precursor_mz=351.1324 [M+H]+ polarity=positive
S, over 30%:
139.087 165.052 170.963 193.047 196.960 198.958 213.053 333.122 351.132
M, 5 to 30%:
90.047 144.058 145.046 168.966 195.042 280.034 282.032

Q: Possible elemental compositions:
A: C19H21F2O2P (+1.1 ppm), C12H25ClF2N2O3S (+2.5 ppm), C18H17F3N2O2 (+2.6 ppm); 88 CHNOPSFCl formulas within 10 ppm
Q: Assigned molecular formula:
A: C18H17F3N2O2
Q: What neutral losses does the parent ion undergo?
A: H2O (water) to 333.122
Q: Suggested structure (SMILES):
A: Cc1ccn(C)c(=O)c1NC(=O)C1CC1c1ccccc1C(F)(F)F
Q: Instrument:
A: Bruker timsTOF Pro 2
Q: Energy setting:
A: 20/40/60 eV combined
Q: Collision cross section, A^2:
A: 174.0
